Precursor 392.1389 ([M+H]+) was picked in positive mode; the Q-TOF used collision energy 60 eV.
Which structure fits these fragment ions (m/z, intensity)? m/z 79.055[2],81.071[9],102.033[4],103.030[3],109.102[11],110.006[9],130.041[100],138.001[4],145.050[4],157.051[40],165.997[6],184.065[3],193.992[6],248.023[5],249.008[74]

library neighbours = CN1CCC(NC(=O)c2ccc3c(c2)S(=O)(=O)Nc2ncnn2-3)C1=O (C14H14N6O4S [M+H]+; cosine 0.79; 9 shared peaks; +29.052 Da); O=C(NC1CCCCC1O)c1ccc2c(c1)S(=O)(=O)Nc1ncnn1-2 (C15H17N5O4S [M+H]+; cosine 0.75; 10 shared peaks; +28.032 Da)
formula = C17H21N5O4S
smiles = CC1(C)CC(NC(=O)c2ccc3c(c2)S(=O)(=O)Nc2ncnn2-3)C(C)(C)O1
